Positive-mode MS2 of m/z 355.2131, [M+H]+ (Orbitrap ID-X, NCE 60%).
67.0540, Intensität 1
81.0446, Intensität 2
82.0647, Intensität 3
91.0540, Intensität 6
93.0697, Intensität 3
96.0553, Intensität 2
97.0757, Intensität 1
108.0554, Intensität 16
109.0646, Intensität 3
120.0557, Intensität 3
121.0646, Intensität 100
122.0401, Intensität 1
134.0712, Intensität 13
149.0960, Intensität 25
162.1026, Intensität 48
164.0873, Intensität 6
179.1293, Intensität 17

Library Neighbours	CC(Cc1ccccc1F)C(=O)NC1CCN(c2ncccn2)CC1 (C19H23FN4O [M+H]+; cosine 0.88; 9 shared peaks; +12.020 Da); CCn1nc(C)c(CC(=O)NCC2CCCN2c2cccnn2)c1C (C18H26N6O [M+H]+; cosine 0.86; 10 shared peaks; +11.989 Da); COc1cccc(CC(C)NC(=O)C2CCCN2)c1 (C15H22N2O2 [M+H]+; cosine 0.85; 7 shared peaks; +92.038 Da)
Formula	C20H26N4O2
Precursor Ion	C20H27N4O2+
Smiles	CCC(C(=O)NC1CCCN(c2cccnn2)C1)c1ccc(OC)cc1
